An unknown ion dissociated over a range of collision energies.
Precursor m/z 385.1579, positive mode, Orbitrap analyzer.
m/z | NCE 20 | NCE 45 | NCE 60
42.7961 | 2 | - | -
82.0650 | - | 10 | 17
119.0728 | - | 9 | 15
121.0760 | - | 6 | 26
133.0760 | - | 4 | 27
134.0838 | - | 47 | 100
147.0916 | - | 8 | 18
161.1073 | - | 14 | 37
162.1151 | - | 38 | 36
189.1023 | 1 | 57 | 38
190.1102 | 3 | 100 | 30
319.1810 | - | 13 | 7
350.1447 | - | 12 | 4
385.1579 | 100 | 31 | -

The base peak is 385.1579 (C21H25N2O3S+) when the collision energy is low and 134.0838 (C8H10N2+) when it is high.
adduct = [M+H]+
fragments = 190.1102 C11H14N2O+; 189.1023 C11H13N2O+; 162.1151 C10H14N2+; 161.1073 C10H13N2+; 147.0916 C9H11N2+; 134.0838 C8H10N2+; 133.0760 C8H9N2+; 121.0760 C7H9N2+
formula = C21H24N2O3S
smiles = O=C1CCCCN1c1cccc(NS(=O)(=O)c2ccc3c(c2)CCCC3)c1
